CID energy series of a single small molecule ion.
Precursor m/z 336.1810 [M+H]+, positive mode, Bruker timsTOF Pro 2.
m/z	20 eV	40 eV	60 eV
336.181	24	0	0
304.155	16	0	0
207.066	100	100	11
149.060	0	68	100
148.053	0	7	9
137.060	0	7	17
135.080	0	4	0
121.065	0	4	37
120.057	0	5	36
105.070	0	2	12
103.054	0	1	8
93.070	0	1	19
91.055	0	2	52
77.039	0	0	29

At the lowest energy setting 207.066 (C11H11O4+) is the base peak; at the highest, 149.060 (C9H9O2+) is.
Q: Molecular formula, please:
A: C18H25NO5
Q: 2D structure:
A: COC1CCCCC1NC(=O)c1cc(C)c(OCC(=O)O)c(C)c1
